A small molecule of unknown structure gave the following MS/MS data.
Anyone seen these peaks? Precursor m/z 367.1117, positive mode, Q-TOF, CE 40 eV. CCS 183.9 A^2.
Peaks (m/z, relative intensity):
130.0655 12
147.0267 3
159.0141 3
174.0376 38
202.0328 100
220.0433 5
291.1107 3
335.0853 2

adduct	[M+H]+
precursor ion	C20H19N2O3S+
formula	C20H18N2O3S
smiles	COC(=O)c1ccccc1N(C)C(=O)c1csc(-c2ccc(C)cc2)n1
name	methyl 2-[N-methyl-2-(4-methylphenyl)-1,3-thiazole-4-amido]benzoate
